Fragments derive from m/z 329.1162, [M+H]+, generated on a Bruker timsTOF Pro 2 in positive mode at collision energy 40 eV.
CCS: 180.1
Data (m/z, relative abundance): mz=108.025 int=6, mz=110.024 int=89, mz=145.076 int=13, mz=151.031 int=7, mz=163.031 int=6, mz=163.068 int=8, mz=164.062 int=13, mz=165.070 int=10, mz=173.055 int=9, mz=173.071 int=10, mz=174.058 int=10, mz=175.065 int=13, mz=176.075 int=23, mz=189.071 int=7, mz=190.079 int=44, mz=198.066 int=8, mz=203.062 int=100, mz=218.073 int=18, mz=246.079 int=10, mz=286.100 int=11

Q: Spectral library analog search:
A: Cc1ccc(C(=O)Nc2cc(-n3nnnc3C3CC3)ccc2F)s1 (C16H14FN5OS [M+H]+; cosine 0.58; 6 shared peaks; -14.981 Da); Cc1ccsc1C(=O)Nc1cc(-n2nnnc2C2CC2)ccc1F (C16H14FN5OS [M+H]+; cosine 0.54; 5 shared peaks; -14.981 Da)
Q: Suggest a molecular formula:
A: C15H13FN6O2
Q: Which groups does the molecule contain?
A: amide; benzene ring; aryl fluoride
Q: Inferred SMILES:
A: Cc1cc(C(=O)Nc2ccc(F)c(-n3nnnc3C3CC3)c2)no1
